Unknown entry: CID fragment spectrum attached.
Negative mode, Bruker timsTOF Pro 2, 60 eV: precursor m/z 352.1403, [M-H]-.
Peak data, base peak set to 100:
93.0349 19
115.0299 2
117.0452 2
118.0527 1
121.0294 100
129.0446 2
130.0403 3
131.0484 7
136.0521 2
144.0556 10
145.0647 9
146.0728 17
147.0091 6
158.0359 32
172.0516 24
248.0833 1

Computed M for [M-H]-: 352.1403 + 1.0073 = 353.1476
The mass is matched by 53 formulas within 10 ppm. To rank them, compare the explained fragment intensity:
C12H20N9O2P -0.5 ppm, 100%
C13H20ClN9O -1.0 ppm, 100%
C18H19N5O3 -3.4 ppm, 100%
C15H20FN5O4 -6.7 ppm, 99%
Tied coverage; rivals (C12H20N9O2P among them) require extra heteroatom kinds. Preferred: C18H19N5O3, -3.4 ppm, RDBE 12.
Product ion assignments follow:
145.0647 C10H9O-, loss of C8H9N5O2
144.0556 C8H6N3-, loss of C10H12N2O3
131.0484 C9H7O-, loss of C9H11N5O2
121.0294 C7H5O2-, loss of C11H13N5O
93.0349 C6H5O-, loss of C12H13N5O2
The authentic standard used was 2-(2,5-dimethoxyphenyl)-N-[4-methyl-3-(1H-1,2,3,4-tetrazol-1-yl)phenyl]acetamide, C18H19N5O3, SMILES n1nncn1-c1cc(NC(=O)Cc2cc(OC)ccc2OC)ccc1C.
